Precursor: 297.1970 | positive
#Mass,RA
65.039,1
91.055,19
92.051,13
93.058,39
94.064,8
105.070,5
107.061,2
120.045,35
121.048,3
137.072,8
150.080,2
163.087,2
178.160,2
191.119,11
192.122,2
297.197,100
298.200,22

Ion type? [M+H]+
What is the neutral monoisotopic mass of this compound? 296.1889
Formulas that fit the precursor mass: C16H25FN2O2 (-1.0 ppm), C19H24N2O (+2.9 ppm), C9H25FN8S (-3.3 ppm), C16H28N2OS (-8.5 ppm); 14 CHNOPSFCl formulas within 10 ppm
Neutral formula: C19H24N2O
Formula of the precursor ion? C19H25N2O+
The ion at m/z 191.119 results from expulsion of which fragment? C8H10
Are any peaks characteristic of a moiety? 91.055 = benzyl/tropylium
SMILES: CC(C)C(CNC(=O)Cc1cccnc1)Cc1ccccc1
What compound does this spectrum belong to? N-(2-benzyl-3-methylbutyl)-2-(pyridin-3-yl)acetamide
Which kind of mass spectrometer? Bruker timsTOF Pro 2
CE: stepped 20/40/60 eV
Collision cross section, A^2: 177.7
